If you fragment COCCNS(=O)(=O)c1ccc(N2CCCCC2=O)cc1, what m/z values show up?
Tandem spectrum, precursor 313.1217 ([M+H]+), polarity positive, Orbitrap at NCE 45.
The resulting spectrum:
313.1200 7
238.0545 4
190.0862 21
174.0913 100
163.0393 4
147.0804 4
105.0444 53
82.0648 9
